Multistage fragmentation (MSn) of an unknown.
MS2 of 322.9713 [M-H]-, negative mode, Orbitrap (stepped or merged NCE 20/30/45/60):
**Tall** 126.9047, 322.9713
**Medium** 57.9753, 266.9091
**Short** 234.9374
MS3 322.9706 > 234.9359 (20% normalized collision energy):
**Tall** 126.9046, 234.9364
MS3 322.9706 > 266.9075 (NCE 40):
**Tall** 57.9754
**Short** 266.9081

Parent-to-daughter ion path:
C9H12IN2OS- -(C4H8S)-> C5H4IN2O-
C9H12IN2OS- -(C4H8)-> C5H4IN2OS-
Formula: C9H13IN2OS
Smiles: CCCCSc1nc(=O)c(I)c(C)[nH]1
